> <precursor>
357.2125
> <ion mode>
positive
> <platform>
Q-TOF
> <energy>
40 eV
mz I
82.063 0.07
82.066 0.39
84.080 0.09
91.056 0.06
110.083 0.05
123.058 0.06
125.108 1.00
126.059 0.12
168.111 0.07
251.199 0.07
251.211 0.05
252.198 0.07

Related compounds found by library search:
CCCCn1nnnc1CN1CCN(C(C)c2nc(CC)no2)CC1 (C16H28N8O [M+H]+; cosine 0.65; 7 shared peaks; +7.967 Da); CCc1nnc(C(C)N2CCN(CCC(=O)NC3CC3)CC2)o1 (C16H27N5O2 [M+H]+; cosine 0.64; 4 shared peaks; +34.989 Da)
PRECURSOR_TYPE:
[M+Na]+
Monoisotopic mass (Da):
334.2230
What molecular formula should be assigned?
C15H26N8O
Best-matching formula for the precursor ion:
C15H26N8NaO+
Assign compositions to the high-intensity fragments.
251.199 C12H23N6+; 125.108 C7H13N2+; 84.080 C5H10N+; 82.066 C5H8N+; 82.063 C3H9NNa+
Inferred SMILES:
CCCCn1nnnc1CN1CCN(C(C)c2nc(C)no2)CC1
